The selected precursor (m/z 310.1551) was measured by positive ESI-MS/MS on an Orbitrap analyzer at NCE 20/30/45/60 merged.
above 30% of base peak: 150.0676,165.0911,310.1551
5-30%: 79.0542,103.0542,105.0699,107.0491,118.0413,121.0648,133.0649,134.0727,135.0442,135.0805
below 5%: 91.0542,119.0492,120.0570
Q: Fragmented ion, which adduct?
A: [M+H]+
Q: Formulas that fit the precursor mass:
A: C9H21FN7O2P (0.0 ppm), C18H19N3O2 (+0.3 ppm), C10H21ClFN7O (-0.6 ppm), C10H23N5O4S (+2.4 ppm), C12H25Cl2N5 (-2.8 ppm); 13 CHNOPSFCl formulas within 5 ppm
Q: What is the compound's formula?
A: C18H19N3O2
Q: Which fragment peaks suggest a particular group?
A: 121.0648 = methoxybenzyl; 107.0491 = hydroxybenzyl
Q: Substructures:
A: methoxy; benzene ring
Q: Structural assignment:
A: COc1ccc(CCNc2cnc3ccccc3n2)cc1OC
